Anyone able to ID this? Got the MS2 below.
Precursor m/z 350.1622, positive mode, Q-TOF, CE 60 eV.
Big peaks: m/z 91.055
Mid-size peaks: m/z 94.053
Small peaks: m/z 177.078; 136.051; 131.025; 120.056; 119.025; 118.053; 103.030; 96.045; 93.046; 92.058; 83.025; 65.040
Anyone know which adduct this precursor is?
[M+H]+
Exact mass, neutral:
349.1539
Calculated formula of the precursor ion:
C19H20N5O2+
Q: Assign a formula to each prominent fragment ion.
177.078 C8H9N4O+; 94.053 C5H6N2+; 91.055 C7H7+
What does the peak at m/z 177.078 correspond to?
C8H9N4O+
The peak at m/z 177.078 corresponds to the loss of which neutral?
C11H11NO
Characteristic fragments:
91.055 = benzyl/tropylium
Which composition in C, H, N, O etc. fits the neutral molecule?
C19H19N5O2
Hydrogen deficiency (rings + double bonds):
13
Detected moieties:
lactam; benzene ring; pyridine
Propose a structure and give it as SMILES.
n1c(C)noc1-c1cccnc1NC1CC(=O)N(Cc2ccccc2)C1
